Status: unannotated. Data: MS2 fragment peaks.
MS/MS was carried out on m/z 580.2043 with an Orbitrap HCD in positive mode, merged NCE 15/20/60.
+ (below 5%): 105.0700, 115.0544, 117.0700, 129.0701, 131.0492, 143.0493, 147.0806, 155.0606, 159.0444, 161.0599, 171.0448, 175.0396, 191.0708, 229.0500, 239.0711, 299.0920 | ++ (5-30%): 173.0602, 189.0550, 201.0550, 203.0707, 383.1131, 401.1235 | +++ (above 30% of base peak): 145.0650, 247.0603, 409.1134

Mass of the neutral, [M+NH4]+ basis: 580.2043 - 18.0338 = 562.1705 Da
344 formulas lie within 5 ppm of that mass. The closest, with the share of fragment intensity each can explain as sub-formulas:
C28H32ClFN2O5S 0.0 ppm, 100%
C19H28F2N10O4S2 0.0 ppm, 99%
C25H26F3N6O4P -0.1 ppm, 100%
C27H32FN2O6PS +0.4 ppm, 100%
C27H30O13 +3.3 ppm, 100%
Equal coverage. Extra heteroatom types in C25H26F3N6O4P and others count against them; C27H30O13 stands (+3.3 ppm, RDBE 13).
Taking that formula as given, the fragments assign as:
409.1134 C19H21O10+, loss of C8H13NO3
247.0603 C13H11O5+, loss of C14H23NO8
189.0550 C11H9O3+, loss of C16H25NO10
173.0602 C11H9O2+, loss of C16H25NO11
145.0650 C10H9O+, loss of C17H25NO12
How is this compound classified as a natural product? Shikimates and Phenylpropanoids / Lignans
The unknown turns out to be alpha-peltatin-beta-D-glucoside; its formula is C27H30O13 and its SMILES is COc1cc(C2c3cc4c(c(OC5OC(CO)C(O)C(O)C5O)c3CC3COC(=O)C32)OCO4)cc(OC)c1O.
